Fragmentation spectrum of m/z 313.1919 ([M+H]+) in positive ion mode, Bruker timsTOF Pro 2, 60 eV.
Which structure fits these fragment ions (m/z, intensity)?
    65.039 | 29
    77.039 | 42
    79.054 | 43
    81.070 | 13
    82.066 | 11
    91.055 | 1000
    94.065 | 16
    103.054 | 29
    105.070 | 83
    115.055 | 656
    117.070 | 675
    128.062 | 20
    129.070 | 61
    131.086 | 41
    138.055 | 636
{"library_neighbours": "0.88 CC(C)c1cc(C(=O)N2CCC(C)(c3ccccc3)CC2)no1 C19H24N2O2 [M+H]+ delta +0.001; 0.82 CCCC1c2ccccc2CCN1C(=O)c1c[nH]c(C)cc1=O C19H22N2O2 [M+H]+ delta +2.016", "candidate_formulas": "C16H25FN2O3 (-1.0 ppm), C11H26ClFN6O (+1.8 ppm), C19H24N2O2 (+2.7 ppm), C14H24F4N2O (+6.9 ppm); 25 CHNOPSFCl formulas within 10 ppm", "formula": "C19H24N2O2", "fragments": "138.055 C7H8NO2+; 129.070 C10H9+; 117.070 C9H9+; 115.055 C9H7+; 105.070 C8H9+; 91.055 C7H7+; 79.054 C6H7+; 77.039 C6H5+", "smiles": "CC(C)c1cc(C(=O)N2CCC(c3ccccc3)CC2C)no1"}
